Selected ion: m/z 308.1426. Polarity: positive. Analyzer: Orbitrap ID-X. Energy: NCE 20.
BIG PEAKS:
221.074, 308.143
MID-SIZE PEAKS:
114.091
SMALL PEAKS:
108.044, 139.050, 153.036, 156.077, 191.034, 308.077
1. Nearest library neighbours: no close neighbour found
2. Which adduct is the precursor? [M+H]+
3. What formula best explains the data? C15H21N3O2S
4. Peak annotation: 221.074 C11H13N2OS+; 114.091 C6H12NO+
5. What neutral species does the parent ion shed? C4H9NO (morpholine) to 221.074
6. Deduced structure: CCOc1ccc2nc(NCCN3CCOCC3)sc2c1
